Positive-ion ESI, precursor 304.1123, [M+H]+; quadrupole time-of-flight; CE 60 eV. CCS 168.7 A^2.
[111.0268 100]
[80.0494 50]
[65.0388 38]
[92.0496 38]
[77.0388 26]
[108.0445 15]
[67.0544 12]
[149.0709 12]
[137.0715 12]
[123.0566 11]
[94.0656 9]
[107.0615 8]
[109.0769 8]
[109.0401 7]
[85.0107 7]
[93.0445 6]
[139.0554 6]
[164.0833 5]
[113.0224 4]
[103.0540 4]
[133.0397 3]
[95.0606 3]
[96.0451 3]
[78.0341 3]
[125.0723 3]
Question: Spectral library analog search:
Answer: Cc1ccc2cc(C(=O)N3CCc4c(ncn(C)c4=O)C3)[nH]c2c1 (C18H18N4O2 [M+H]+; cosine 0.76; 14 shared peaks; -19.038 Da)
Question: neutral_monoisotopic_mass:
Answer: 303.1041
Question: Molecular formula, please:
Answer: C15H17N3O2S
Question: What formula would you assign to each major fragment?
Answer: 149.0709 C8H9N2O+, 137.0715 C7H9N2O+, 123.0566 C6H7N2O+, 111.0268 C6H7S+, 108.0445 C6H6NO+, 94.0656 C6H8N+, 92.0496 C6H6N+, 80.0494 C5H6N+
Question: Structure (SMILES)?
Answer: CC(C(=O)N1CCc2c(ncn(C)c2=O)C1)c1cccs1
